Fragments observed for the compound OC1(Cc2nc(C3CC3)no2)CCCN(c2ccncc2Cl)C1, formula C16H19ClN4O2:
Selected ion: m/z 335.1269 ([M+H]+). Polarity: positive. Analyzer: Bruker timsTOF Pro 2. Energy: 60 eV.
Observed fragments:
strong (>30%): 114.011 [C5H5ClN+] 141.022 [C6H6ClN2+] 155.038 [C7H8ClN2+] 211.064 [C10H12ClN2O+]
medium (5-30%): 113.003 129.022 [C5H6ClN2+]
